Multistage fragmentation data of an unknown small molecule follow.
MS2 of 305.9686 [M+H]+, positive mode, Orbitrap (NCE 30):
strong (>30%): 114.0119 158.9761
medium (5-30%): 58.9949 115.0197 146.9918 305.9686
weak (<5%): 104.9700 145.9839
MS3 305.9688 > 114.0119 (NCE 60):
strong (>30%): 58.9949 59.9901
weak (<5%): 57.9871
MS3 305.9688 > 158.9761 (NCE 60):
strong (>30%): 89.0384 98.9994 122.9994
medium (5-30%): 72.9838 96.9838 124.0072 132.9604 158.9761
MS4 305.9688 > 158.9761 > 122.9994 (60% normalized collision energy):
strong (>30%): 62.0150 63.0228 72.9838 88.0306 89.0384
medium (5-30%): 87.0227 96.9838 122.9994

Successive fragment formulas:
C10H10Cl2N3S2+ -(C7H6Cl2S)-> C3H4N3S+
C10H10Cl2N3S2+ -(C3H5N3S2)-> C7H5Cl2+ -(ClH)-> C7H4Cl+
FORMULA: C10H9Cl2N3S2
SMILES: S(Cc1nnc(N)s1)Cc1ccc(Cl)cc1Cl
